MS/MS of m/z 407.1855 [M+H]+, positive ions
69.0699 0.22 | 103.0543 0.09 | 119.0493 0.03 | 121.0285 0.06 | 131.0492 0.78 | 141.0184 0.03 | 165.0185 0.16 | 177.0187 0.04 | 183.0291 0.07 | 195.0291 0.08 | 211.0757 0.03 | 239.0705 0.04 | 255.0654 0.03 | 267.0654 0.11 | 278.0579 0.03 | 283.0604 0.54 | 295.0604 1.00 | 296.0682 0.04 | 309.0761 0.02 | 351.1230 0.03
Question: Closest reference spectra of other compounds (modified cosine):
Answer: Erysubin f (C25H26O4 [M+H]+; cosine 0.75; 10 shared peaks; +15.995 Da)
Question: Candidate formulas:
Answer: C25H26O5 (+0.5 ppm), C19H32Cl2N2O3 (-1.9 ppm), C26H27FOS (+3.8 ppm), C23H31FOS2 (-4.5 ppm); 67 CHNOPSFCl formulas within 5 ppm
Question: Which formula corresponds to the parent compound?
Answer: C25H26O5
Question: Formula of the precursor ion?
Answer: C25H27O5+
Question: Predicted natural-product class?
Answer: Shikimates and Phenylpropanoids; Isoflavonoids; Isoflavones
Question: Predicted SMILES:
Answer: CC(C)=CCc1cc(-c2coc3c(CC=C(C)C)c(O)cc(O)c3c2=O)ccc1O
Question: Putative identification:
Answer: isolupalbigenin
Question: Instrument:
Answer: Orbitrap ID-X
Question: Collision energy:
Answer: NCE 60
